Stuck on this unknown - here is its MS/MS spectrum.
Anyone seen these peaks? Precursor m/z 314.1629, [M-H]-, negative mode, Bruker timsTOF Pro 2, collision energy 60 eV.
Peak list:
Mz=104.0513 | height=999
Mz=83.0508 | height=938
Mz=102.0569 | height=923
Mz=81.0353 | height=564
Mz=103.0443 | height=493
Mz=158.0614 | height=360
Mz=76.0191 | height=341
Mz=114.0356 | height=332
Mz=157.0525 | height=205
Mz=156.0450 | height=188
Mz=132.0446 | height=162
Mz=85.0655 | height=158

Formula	C16H21N5O2
Groups	amide; benzene ring
Smiles	CCC(OC1CCCC1)C(=O)Nc1ccc(-c2nnn[nH]2)cc1
